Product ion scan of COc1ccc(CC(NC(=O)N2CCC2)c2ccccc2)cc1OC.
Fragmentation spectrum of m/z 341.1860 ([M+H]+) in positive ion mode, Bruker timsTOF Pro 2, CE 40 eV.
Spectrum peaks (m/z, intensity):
```
166.0785|33.1
181.1021|24.5
194.0738|38.3
195.0808|28.1
209.0971|37.6
210.1045|100.0
226.0998|71.2
241.1232|27.8
```
